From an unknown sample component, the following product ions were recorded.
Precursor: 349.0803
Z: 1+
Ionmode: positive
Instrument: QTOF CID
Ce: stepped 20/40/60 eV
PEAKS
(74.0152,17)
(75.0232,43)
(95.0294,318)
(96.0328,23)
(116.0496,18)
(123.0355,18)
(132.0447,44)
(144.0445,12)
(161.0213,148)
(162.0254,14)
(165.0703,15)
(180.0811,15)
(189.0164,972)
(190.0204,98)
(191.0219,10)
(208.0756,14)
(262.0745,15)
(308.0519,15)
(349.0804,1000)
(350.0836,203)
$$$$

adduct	[M+H]+
formula	C17H11F3N2O3
groups	amide; benzene ring; trifluoromethyl
smiles	O=C(Nc1cccc(-c2cnco2)c1)c1ccc(OC(F)(F)F)cc1
